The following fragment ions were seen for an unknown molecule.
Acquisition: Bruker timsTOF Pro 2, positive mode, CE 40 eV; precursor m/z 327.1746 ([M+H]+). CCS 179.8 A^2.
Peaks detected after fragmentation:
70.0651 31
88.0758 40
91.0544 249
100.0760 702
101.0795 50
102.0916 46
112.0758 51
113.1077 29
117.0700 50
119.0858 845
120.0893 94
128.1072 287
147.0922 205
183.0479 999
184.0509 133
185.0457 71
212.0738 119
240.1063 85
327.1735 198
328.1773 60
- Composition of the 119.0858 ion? C9H11+
- If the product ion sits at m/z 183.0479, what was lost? C7H16N2O
- Key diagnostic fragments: 100.0760 = methylene-morpholinium, 91.0544 = benzyl/tropylium
- What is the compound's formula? C16H26N2O3S
- Output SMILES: CC(C)c1ccc(S(=O)(=O)NCCCN2CCOCC2)cc1
